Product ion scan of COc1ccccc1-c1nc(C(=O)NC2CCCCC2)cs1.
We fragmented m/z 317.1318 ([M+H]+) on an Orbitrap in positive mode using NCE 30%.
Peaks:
# Peak m/z;height
55.0542;2.7
83.0854;3.4
217.0433;5.2
235.0537;38.4
236.0376;100.0
317.1320;8.3
